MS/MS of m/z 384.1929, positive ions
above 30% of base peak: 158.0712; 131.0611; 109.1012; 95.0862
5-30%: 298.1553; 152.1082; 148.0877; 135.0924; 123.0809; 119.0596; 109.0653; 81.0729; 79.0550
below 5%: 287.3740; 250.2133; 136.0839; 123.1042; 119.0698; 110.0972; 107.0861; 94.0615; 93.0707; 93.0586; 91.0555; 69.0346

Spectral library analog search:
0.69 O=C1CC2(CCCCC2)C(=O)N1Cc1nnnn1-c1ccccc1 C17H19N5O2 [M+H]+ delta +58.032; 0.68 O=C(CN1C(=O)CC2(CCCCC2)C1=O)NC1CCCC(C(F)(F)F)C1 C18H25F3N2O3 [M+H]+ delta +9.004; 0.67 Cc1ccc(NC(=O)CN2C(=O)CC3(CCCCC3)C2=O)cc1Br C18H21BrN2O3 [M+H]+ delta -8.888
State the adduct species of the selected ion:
[M+H]+
Proposed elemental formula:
C21H25N3O4
Calc. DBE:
11
Best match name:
2-[2-(2-methyl-4-oxo-2,3,4,5-tetrahydro-1H-1,5-benzodiazepin-1-yl)-2-oxoethyl]-2-azaspiro[4.5]decane-1,3-dione
Any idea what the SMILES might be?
CC1CC(=O)Nc2ccccc2N1C(=O)CN1C(=O)CC2(CCCCC2)C1=O
Instrument:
Bruker timsTOF Pro 2
Which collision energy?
60 eV
CCS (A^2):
201.8
